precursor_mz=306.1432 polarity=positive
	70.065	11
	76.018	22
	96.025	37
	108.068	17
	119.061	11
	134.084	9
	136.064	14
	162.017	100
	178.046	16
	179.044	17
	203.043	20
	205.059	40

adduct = [M+H]+
formula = C13H18F3N3O2
precursor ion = C13H19F3N3O2+
smiles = COCCN1CCN(c2ccc(OC(F)(F)F)cn2)CC1
instrument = Bruker timsTOF Pro 2
collision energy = 60 eV
ccs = 167.6
